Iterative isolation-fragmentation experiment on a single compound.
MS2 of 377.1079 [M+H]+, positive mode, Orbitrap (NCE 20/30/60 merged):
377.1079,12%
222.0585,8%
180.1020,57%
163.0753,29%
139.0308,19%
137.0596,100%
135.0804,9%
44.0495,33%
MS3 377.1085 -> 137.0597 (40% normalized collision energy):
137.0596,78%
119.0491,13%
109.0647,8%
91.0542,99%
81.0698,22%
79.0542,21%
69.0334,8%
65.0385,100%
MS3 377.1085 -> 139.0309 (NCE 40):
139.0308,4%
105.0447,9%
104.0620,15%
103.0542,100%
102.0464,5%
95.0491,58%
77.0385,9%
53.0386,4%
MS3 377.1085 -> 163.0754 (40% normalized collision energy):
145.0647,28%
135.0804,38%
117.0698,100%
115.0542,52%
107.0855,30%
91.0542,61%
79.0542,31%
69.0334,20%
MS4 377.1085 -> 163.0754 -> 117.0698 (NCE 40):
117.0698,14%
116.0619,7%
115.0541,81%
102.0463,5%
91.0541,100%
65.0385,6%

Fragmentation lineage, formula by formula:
C19H22ClN2O2S+ -(C11H13ClN2S)-> C8H9O2+
C19H22ClN2O2S+ -(C11H14N2O2S)-> C8H8Cl+
C19H22ClN2O2S+ -(C9H11ClN2S)-> C10H11O2+ -(CH2O2)-> C9H9+
{"formula": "C19H21ClN2O2S", "name": "TO0A0464", "smiles": "Oc1cc2c(cc1O)CN(C(=S)NCCc1ccc(Cl)cc1)CCC2"}
